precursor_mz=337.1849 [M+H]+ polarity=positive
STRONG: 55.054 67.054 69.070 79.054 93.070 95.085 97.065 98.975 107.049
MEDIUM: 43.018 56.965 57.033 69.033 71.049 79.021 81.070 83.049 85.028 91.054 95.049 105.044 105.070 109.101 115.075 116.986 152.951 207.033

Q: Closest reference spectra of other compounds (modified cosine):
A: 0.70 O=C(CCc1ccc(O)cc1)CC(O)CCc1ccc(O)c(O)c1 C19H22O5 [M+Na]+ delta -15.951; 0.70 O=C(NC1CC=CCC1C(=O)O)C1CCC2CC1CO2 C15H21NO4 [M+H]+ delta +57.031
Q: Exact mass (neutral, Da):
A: 336.1784
Q: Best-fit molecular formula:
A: C15H28O8
Q: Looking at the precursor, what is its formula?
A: C15H29O8+
Q: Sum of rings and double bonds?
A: 2
Q: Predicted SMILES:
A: C=CC(CO)C(CCO)CCOC1OC(CO)C(O)C(O)C1O
Q: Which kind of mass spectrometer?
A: Orbitrap ID-X
Q: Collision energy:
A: 60% (normalized)
